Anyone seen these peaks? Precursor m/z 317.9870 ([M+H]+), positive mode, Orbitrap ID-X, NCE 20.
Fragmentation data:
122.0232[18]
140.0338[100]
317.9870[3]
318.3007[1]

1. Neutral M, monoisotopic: 316.9800
2. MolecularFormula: C13H8BrN3O2
3. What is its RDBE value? 11
4. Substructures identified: benzene ring; pyridine; aryl bromide
5. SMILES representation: O=c1[nH]cccc1-c1nc(-c2ccccc2Br)no1
6. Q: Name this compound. 3-[3-(2-BROMOPHENYL)-1,2,4-OXADIAZOL-5-YL]-1,2-DIHYDROPYRIDIN-2-ONE
